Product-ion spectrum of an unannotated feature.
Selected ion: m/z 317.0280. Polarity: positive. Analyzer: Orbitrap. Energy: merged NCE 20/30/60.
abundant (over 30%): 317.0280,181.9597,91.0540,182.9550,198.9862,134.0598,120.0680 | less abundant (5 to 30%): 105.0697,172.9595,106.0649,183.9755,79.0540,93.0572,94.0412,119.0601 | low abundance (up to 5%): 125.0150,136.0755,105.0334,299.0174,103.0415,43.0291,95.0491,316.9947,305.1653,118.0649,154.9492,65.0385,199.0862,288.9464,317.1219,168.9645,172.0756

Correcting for [M+H]+, the parent compound comes out at 317.0280 - 1.0073 = 316.0207 Da.
Allowing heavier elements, C15H13BrN2O fits at -1.3 ppm (RDBE 10).
Main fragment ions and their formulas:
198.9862 C7H8BrN2+, loss of C8H6O
183.9755 C7H7BrN+, loss of C8H7NO
181.9597 C7H5BrN+, loss of C8H9NO
134.0598 C8H8NO+, loss of C7H6BrN
120.0680 C7H8N2+, loss of C8H6BrO
119.0601 C7H7N2+, loss of C8H7BrO
106.0649 C7H8N+, loss of C8H6BrNO
91.0540 C7H7+, loss of C8H7BrN2O; benzyl/tropylium
79.0540 C6H7+, loss of C9H7BrN2O
Which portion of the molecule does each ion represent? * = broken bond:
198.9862 *NN=Cc1ccc(Br)cc1
183.9755 *N=Cc1ccc(Br)cc1
181.9597 *N=Cc1ccc(Br)cc1
134.0598 *NC(=O)Cc1ccccc1
The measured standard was N'-(4-bromobenzylidene)-2-phenylacetohydrazide (C15H13BrN2O), SMILES C(C(=O)NN=Cc1ccc(Br)cc1)c1ccccc1.
